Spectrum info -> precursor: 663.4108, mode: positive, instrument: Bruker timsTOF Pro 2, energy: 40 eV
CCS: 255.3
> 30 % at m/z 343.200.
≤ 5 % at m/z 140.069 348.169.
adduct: [2M+Na]+
neutral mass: 320.2100
formula: C18H28N2O3
fragments: 343.200 C18H28N2NaO3+
groups: alcohol; urea; benzene ring; pyrrolidine
smiles: CCC(C)(C)c1ccc(CNC(=O)N2CC(O)CC2CO)cc1
